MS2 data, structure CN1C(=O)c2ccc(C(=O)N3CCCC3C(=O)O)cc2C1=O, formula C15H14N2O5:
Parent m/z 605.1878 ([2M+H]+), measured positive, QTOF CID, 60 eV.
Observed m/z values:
70.066, 5;
188.034, 100;
257.091, 11
